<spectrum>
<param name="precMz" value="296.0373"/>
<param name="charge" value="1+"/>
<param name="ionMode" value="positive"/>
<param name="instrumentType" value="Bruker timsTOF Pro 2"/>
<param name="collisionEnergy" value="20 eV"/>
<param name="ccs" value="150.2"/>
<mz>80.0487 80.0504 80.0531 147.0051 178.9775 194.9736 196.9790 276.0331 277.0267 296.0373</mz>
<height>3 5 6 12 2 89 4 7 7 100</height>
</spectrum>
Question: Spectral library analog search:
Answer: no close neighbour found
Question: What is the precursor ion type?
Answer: [M+H-H2O]+
Question: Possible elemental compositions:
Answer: C6H15ClF2N3O5P (0.0 ppm), C11H11F4NO3S (+3.2 ppm), C8H15F4NO3S2 (-7.5 ppm), C14H14ClFNO2P (-9.2 ppm); 66 CHNOPSFCl formulas within 10 ppm
Question: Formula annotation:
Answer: C11H11F4NO3S
Question: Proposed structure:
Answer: O=S(=O)(c1cc(F)c(F)cc1F)N1CC(F)CC1CO
